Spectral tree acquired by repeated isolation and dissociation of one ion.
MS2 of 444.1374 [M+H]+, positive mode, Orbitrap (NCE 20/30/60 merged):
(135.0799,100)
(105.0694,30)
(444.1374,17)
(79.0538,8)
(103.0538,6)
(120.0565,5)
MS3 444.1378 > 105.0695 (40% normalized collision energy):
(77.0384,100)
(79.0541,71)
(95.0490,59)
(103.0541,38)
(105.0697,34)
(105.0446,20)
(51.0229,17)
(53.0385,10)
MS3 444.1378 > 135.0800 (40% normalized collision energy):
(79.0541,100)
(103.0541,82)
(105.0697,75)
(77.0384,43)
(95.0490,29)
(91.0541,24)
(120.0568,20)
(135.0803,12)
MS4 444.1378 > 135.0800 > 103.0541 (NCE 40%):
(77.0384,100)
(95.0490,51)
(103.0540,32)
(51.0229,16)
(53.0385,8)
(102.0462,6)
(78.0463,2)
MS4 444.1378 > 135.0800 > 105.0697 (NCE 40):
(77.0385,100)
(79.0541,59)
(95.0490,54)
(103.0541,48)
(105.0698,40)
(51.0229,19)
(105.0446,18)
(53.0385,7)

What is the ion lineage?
C25H22N3O3S+ -(C17H13N3O3S)-> C8H9+
C25H22N3O3S+ -(C16H11N3O2S)-> C9H11O+ -(CH4O)-> C8H7+
C25H22N3O3S+ -(C16H11N3O2S)-> C9H11O+ -(CH2O)-> C8H9+
Formula: C25H21N3O3S
Smiles: COc1ccc(CCn2c(-c3cccs3)nc3c(c(=O)c4ccccc4n3C)c2=O)cc1
